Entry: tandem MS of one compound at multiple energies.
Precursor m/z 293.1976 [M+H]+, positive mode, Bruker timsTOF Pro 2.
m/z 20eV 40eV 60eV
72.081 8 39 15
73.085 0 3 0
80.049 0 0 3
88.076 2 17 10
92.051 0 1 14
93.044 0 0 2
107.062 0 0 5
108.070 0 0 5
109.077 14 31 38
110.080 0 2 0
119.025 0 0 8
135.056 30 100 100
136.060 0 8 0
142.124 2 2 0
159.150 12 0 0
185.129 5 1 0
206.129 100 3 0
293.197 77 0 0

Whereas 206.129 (C11H16N3O+) is the most intense fragment under gentle conditions, 135.056 (C7H7N2O+) prevails under harsh ones.
Question: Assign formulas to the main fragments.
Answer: 206.129 C11H16N3O+, 159.150 C8H19N2O+, 135.056 C7H7N2O+, 109.077 C6H9N2+, 92.051 C6H6N+, 88.076 C4H10NO+, 72.081 C4H10N+
Question: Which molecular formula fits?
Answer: C15H24N4O2
Question: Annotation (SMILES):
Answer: Cc1cc(NC(=O)NCC(C)(C)N2CCOCC2)ccn1
